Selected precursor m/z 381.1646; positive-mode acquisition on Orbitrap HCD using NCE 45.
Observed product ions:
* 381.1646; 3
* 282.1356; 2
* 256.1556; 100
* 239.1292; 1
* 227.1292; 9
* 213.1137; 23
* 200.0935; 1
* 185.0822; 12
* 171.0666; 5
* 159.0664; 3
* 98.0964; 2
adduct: [M+H]+
formula: C17H19F3N6O
name: Upadacitinib
smiles: O=C(NCC(F)(F)F)N1CC(CC)C(c2cnc3cnc4[nH]ccc4n23)C1
